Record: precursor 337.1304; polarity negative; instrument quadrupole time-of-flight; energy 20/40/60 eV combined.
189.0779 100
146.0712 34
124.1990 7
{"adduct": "[M-H]-", "formula": "C18H18N4O3", "fragments": "189.0779 C9H9N4O-; 146.0712 C8H8N3-", "groups": "carboxylic acid, amide, benzene ring, pyrazole, pyrimidine", "name": "3-({5,7-dimethylpyrazolo[1,5-a]pyrimidin-3-yl}formamido)-2-phenylpropanoic acid", "smiles": "c1ccccc1C(CNC(=O)c1cnn2c(C)cc(C)nc12)C(=O)O"}
